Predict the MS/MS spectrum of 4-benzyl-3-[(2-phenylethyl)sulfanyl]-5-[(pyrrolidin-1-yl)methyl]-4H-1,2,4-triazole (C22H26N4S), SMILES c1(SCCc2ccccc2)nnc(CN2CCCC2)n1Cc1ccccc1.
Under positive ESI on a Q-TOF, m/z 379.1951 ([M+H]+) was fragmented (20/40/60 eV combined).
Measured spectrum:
84.0811:1.00, 91.0550:0.10, 105.0707:0.13, 204.0596:0.05, 287.1324:0.09, 308.1219:0.08, 379.1958:0.53
CCS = 190.1
